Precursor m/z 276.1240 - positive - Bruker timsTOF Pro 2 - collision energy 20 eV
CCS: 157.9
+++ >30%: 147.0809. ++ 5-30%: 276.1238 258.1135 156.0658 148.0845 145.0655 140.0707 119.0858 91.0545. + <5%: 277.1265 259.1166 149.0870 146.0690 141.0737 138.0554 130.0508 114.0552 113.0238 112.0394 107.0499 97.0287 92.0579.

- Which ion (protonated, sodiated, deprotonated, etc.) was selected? [M+H]+
- What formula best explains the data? C15H17NO4
- 2D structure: CC(NC(=O)C1(C(=O)O)CC1)C1COc2ccccc21
